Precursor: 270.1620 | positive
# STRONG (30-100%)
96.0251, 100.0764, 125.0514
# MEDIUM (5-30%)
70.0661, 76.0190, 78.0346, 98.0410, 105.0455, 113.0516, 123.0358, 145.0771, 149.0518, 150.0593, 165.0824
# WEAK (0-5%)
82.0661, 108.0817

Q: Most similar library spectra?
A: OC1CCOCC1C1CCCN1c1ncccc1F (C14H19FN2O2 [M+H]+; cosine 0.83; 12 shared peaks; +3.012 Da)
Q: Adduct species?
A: [M+H]+
Q: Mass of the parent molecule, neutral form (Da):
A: 269.1540
Q: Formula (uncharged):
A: C13H20FN3O2
Q: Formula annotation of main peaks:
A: 125.0514 C6H6FN2+; 100.0764 C5H10NO+; 96.0251 C5H3FN+
Q: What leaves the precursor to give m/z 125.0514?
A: C7H15NO2
Q: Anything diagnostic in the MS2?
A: 100.0764 = methylene-morpholinium
Q: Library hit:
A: 1-[(3-fluoropyridin-2-yl)amino]-2-methyl-3-(morpholin-4-yl)propan-2-ol
Q: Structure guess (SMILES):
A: CC(O)(CNc1ncccc1F)CN1CCOCC1
Q: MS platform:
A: Bruker timsTOF Pro 2
Q: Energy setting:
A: 60 eV
Q: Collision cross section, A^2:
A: 156.0
